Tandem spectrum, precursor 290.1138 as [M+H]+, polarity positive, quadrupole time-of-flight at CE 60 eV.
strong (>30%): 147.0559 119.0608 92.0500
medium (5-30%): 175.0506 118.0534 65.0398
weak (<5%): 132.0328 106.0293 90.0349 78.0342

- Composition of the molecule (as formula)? C14H15N3O4
- Please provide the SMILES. Cn1c(=O)[nH]c2ccc(C(=O)N3CCCC3C(=O)O)cc21
